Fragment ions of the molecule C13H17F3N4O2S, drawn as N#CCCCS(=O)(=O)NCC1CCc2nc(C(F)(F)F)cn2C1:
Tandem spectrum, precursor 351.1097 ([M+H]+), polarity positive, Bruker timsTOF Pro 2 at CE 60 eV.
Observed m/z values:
130.035;16%
143.042;7% = C6H5F2N2+
149.033;7% = C5H4F3N2+
150.040;36%
151.048;3% = C5H6F3N2+
155.042;3% = C7H5F2N2+
162.041;2%
163.048;18% = C6H6F3N2+
164.056;8%
168.050;4%
169.058;30% = C8H7F2N2+
175.048;9% = C7H6F3N2+
181.058;2% = C9H7F2N2+
183.073;4% = C9H9F2N2+
187.048;3% = C8H6F3N2+
189.064;100% = C8H8F3N2+
201.064;3% = C9H8F3N2+
